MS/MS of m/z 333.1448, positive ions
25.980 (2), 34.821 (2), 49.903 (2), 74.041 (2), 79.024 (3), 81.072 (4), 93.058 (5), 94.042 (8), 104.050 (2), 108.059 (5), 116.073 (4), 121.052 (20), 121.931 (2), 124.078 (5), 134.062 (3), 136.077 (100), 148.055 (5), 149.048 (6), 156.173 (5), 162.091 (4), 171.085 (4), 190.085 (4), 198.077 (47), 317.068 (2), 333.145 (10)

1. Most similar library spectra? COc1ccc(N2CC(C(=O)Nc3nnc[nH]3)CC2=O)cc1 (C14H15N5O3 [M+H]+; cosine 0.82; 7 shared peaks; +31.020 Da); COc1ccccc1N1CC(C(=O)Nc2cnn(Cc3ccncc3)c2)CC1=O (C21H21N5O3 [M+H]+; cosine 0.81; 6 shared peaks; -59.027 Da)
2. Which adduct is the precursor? [M+H]+
3. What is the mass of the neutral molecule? 332.1372
4. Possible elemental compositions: C17H20N2O5 (+0.9 ppm), C15H22F2N2O2S (+1.6 ppm), C11H25ClN2O7 (+7.5 ppm), C14H24N2O5S (-9.2 ppm); 62 CHNOPSFCl formulas within 10 ppm
5. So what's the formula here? C17H20N2O5
6. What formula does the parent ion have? C17H21N2O5+
7. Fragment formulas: 149.048 C8H7NO2+, 148.055 C9H8O2+, 136.077 C8H10NO+, 124.078 C7H10NO+, 94.042 C6H6O+
8. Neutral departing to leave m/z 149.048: C9H14NO3
9. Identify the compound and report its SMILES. COc1ccc(N2CC(C(=O)N3CCCC3C(=O)O)CC2=O)cc1
10. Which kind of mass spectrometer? Bruker timsTOF Pro 2
11. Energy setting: stepped 20/40/60 eV
12. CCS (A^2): 200.0
